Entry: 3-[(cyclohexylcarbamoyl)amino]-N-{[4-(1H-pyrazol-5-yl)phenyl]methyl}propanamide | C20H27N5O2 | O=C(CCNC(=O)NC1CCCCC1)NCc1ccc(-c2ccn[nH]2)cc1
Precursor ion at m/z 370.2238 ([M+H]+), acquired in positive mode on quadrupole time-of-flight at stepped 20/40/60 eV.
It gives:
127.055 32
128.063 80
157.077 999
245.141 490
271.120 23
